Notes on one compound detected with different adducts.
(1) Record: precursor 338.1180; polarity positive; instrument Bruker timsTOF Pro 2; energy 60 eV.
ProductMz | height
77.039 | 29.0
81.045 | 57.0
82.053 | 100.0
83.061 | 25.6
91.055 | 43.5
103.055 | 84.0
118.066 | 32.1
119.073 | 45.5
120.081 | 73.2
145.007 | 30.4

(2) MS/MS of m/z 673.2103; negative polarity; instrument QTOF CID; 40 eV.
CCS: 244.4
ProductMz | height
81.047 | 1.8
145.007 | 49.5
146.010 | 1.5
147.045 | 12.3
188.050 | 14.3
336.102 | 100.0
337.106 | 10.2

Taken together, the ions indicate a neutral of 337.1107 from 338.1180 as [M+H]+, 337.1088 from 673.2103 as [2M-H]-.
1. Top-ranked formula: C15H19N3O4S
2. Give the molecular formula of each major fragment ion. from the [M+H]+ precursor, 120.081 C8H10N+; 119.073 C8H9N+; 103.055 C8H7+; 82.053 C4H6N2+; 81.045 C4H5N2+
3. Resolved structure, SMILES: CCN(C(Cc1ccccc1)C(=O)O)S(=O)(=O)c1cnn(C)c1
4. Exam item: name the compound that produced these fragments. 2-(N-ethyl-1-methyl-1H-pyrazole-4-sulfonamido)-3-phenylpropanoic acid
